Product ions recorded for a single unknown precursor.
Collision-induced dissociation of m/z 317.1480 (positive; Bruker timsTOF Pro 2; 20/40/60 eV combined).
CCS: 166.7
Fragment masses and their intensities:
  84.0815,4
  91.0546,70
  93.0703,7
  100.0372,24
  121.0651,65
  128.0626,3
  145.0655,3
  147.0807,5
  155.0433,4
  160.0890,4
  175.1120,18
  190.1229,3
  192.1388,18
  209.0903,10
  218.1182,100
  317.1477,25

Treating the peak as [M+H]+ leaves a neutral of 317.1480 - 1.0073 = 316.1407 Da.
Taking C15H19F3N2O2 from the 42 candidates at 10 ppm (+2.7 ppm error, RDBE 6).
Fragments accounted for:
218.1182 C13H16NO2+, loss of C2H4F3N
209.0903 C8H12F3N2O+, loss of C7H8O
192.1388 C12H18NO+, loss of C3H2F3NO
175.1120 C12H15O+, loss of C3H5F3N2O
147.0807 C10H11O+, loss of C5H9F3N2O
121.0651 C8H9O+, loss of C7H11F3N2O
100.0372 C2H5F3N+, loss of C13H15NO2
93.0703 C7H9+, loss of C8H11F3N2O2
91.0546 C7H7+, loss of C8H13F3N2O2; benzyl/tropylium
Structural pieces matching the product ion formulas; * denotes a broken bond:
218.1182 *C(=O)N1CCCC1Cc1ccccc1OC
209.0903 *CC1CCCN1C(=O)NCC(F)(F)F
192.1388 *N1CCCC1Cc1ccccc1OC
175.1120 *CCCC(*)Cc1ccccc1OC
What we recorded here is 2-[(2-methoxyphenyl)methyl]-N-(2,2,2-trifluoroethyl)pyrrolidine-1-carboxamide, with formula C15H19F3N2O2 and SMILES COc1ccccc1CC1CCCN1C(=O)NCC(F)(F)F.
